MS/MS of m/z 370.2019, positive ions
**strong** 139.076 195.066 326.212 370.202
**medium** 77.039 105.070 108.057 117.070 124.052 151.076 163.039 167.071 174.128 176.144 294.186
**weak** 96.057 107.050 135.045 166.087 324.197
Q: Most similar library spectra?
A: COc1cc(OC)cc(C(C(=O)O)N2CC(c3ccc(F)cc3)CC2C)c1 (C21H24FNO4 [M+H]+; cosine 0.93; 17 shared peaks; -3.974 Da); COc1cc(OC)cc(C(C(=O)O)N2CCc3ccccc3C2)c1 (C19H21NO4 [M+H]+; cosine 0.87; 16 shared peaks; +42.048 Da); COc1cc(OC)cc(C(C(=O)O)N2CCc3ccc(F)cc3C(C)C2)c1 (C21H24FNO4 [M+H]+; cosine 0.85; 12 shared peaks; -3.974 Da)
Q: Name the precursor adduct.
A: [M+H]+
Q: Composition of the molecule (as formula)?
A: C22H27NO4
Q: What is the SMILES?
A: N1(C(C(=O)O)c2cc(OC)cc(OC)c2)CCc2ccccc2C(C)(C)C1
Q: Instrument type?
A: Bruker timsTOF Pro 2
Q: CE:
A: 20/40/60 eV combined
Q: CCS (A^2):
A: 189.8
